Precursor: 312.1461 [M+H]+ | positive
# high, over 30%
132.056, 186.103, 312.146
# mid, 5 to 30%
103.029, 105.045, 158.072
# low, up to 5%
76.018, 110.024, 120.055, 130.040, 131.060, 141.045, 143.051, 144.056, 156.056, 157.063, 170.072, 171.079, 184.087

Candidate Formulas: C13H18FN5O3 (-1.7 ppm), C16H17N5O2 (+1.9 ppm), C11H17F4N5O (+6.1 ppm), C14H27Cl2NO2 (-9.8 ppm); 29 CHNOPSFCl formulas within 10 ppm
Formula: C16H17N5O2
Smiles: Cc1cc(C(=O)NC2CCN(c3ccc(C#N)cn3)CC2)no1
Name: N-[1-(5-cyanopyridin-2-yl)piperidin-4-yl]-5-methyl-1,2-oxazole-3-carboxamide
Instrument: Bruker timsTOF Pro 2
Collision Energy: stepped 20/40/60 eV
Ccs: 177.2
